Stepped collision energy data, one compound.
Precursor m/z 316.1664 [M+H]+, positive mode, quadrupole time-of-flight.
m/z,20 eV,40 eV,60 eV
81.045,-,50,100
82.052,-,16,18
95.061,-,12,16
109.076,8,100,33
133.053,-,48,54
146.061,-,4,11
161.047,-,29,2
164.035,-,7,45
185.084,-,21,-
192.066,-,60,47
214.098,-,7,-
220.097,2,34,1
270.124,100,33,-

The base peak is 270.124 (C15H16N3O2+) when the collision energy is low and 81.045 (C4H5N2+) when it is high.
Fragments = 270.124 C15H16N3O2+, 220.097 C12H14NO3+, 192.066 C10H10NO3+, 185.084 C12H11NO+, 161.047 C9H7NO2+, 146.061 C9H8NO+, 133.053 C8H7NO+, 109.076 C6H9N2+
Formula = C17H21N3O3
Smiles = CCOC(=O)c1ccc2c(c1)N(Cc1ccnn1CC)CCO2
